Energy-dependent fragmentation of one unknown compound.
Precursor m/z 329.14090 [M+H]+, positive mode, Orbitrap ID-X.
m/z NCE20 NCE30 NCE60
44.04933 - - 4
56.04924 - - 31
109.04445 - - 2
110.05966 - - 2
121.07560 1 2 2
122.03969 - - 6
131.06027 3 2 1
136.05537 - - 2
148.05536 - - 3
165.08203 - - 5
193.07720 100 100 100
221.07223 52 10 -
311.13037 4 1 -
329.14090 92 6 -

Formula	C17H17FN4O2
Smiles	O=C(CN1CCN(c2ccc(F)cc2)C1=O)NCc1ccccn1
